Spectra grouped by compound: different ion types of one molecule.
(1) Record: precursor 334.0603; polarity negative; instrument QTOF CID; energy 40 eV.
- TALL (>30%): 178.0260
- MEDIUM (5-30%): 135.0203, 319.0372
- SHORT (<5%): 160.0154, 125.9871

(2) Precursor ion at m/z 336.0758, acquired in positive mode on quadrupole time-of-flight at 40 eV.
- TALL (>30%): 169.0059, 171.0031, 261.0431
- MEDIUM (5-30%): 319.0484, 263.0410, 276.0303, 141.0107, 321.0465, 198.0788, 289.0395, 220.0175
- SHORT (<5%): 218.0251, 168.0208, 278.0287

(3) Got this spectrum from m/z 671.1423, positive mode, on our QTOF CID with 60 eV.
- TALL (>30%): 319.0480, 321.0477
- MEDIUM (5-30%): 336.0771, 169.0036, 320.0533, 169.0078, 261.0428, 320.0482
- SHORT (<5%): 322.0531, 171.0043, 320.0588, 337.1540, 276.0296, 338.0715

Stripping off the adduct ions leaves 335.0676 from 334.0603 as [M-H]-, 335.0685 from 336.0758 as [M+H]+, 335.0675 from 671.1423 as [2M+H]+.
- Provide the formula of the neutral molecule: C15H14ClN3O4
- Which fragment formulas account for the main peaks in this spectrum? from the [M-H]- precursor, 319.0372 C14H10ClN3O4-, 178.0260 C7H4N3O3-, 135.0203 C6H3N2O2-
- What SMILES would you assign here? N(C(=O)c1cc(Cl)cc(OC)c1)c1cnc(OC)c(C(N)=O)c1
- What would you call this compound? 5-(3-chloro-5-methoxybenzamido)-2-methoxypyridine-3-carboxamide
